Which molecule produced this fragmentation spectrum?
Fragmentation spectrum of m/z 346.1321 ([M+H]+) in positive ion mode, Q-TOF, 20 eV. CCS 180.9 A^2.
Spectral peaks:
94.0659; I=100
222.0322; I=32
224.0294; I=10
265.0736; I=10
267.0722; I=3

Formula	C18H20ClN3O2
Smiles	O=C(c1cc(N2CCCC2=O)ccc1Cl)N(C)Cc1cccn1C
